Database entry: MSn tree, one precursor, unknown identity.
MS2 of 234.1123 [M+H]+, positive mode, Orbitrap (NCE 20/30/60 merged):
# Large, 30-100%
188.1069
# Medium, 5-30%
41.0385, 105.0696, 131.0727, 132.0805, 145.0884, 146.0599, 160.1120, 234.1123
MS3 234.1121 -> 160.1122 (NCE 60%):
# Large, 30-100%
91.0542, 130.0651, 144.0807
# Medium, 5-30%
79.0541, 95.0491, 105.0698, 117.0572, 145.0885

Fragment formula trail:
C13H16NO3+ -(C2H2O3)-> C11H14N+
Formula	C13H15NO3
Smiles	Cc1ccc(N2CCC(C(=O)O)C2=O)cc1C
